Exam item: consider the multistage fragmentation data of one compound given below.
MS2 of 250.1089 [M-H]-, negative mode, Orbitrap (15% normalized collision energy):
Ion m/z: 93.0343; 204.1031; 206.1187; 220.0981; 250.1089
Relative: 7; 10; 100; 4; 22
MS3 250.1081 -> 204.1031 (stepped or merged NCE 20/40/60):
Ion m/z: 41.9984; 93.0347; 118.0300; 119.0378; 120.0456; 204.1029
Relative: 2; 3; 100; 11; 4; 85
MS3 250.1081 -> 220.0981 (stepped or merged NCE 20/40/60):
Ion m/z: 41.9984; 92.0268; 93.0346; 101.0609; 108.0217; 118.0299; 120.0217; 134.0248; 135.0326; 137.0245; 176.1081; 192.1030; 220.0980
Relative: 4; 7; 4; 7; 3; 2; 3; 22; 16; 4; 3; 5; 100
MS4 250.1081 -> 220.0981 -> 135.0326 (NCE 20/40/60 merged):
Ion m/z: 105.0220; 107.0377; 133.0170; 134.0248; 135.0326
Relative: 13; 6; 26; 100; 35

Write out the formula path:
C13H16NO4- -(CH2O2)-> C12H14NO2-
C13H16NO4- -(CH2O)-> C12H14NO3-
Provide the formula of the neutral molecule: C13H17NO4
Q: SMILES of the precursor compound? CC(C)(C)C(=O)NC(C(=O)O)c1ccc(O)cc1
